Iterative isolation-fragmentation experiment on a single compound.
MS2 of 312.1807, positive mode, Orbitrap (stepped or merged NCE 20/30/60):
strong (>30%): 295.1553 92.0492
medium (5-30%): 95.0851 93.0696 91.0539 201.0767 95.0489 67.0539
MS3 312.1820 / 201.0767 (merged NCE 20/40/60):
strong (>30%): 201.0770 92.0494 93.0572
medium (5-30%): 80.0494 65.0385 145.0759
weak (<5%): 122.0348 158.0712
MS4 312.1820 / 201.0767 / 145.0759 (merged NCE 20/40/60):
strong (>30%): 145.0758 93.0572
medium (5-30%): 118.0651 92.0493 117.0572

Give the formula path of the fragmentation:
C17H22N5O+, minus C7H13N gives C10H9N4O+, minus CN2O gives C9H9N2+
1. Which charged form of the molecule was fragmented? [M+H]+
2. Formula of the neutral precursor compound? C17H21N5O
3. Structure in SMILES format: NC1CC2CC(C(=O)Nc3cnn(Cc4cccnc4)c3)CC12
4. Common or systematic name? rac-(1R,5R,6S)-6-amino-N-{1-[(pyridin-3-yl)methyl]-1H-pyrazol-4-yl}bicyclo[3.2.0]heptane-3-carboxamide
